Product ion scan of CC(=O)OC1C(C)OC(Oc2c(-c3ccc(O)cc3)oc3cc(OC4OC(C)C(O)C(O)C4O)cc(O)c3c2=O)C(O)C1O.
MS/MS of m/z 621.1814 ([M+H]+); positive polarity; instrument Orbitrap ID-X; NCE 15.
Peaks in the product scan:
[69.0334,6] (C4H5O+); [83.0492,6] (C5H7O+); [111.0440,13] (C6H7O2+); [129.0546,54] (C6H9O3+); [171.0652,2] (C8H11O4+); [189.0760,82] (C8H13O5+); [287.0557,61] (C15H11O6+); [433.1130,100] (C21H21O10+); [475.1230,3] (C23H23O11+)
